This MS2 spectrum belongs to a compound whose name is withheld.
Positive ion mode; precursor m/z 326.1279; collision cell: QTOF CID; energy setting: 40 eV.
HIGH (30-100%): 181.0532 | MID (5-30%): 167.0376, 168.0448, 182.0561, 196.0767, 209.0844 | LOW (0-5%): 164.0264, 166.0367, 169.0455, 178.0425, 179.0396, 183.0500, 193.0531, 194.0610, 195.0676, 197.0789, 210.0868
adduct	[M+H]+
formula	C15H20ClN3O3
smiles	COC(=O)CNC(=O)CN1CCCN(C)c2ccc(Cl)cc21
